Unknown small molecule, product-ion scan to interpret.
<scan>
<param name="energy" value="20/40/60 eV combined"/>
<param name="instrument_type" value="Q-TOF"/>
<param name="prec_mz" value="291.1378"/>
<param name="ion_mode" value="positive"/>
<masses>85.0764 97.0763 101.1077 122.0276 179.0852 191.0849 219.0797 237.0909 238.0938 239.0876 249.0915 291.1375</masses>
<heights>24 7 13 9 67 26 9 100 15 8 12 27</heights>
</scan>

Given [M+H]+, one obtains M = 291.1378 - 1.0073 = 290.1305 Da.
Accurate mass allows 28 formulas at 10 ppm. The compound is C12H22N2O4S (+1.7 ppm, 3 rings plus double bonds).
Formulas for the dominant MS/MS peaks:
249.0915 C9H17N2O4S+, loss of C3H6
237.0909 C8H17N2O4S+, loss of C4H6
219.0797 C8H15N2O3S+, loss of C4H8O
191.0849 C7H15N2O2S+, loss of C5H8O2
179.0852 C6H15N2O2S+, loss of C6H8O2
122.0276 C3H8NO2S+, loss of C9H15NO2
101.1077 C5H13N2+, loss of C7H10O4S
Pieces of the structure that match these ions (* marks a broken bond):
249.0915 *COCC(=O)N1CCN(S(C)(=O)=O)C(C)C1
237.0909 *OCC(=O)N1CCN(S(C)(=O)=O)C(C)C1
219.0797 *CC(=O)N1CCN(S(C)(=O)=O)C(C)C1
179.0852 *N1CCN(S(C)(=O)=O)C(C)C1
In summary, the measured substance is CC1CN(C(=O)COCC2CC2)CCN1S(C)(=O)=O, of composition C12H22N2O4S.
